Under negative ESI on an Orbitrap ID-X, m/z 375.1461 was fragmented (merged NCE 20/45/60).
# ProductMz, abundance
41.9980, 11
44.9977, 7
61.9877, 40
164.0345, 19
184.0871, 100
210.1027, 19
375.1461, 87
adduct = [M-H]-
neutral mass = 376.1535
precursor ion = C21H19N4O3-
fragments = 210.1027 C13H12N3-; 164.0345 C8H6NO3-; 44.9977 CHO2-; 41.9980 CNO-
diagnostic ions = 41.9980 = cyanate
formula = C21H20N4O3
rdbe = 14
groups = amide, aniline nitrogen, benzene ring, piperazine, pyrazole
smiles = O=C(c1ccc2c(c1)OCO2)N1CCN(c2cc(-c3ccccc3)[nH]n2)CC1
